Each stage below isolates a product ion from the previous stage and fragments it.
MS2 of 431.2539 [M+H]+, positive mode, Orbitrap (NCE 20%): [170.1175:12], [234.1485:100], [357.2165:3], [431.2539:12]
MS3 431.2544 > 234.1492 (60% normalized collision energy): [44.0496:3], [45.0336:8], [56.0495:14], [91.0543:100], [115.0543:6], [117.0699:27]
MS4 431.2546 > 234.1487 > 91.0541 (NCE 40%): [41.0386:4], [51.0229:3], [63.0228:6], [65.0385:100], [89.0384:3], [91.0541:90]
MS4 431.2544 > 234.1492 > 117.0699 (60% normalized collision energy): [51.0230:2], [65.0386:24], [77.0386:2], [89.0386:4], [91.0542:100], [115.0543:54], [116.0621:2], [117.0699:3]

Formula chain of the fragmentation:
C24H35N2O5+ -(C10H15NO3)-> C14H20NO2+ -(C7H13NO2)-> C7H7+
C24H35N2O5+ -(C10H15NO3)-> C14H20NO2+ -(C5H11NO2)-> C9H9+
Q: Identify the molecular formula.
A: C24H34N2O5
Q: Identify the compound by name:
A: trandolapril
Q: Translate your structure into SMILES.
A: CCOC(=O)C(CCc1ccccc1)NC(C)C(=O)N1C(C(=O)O)CC2CCCCC21
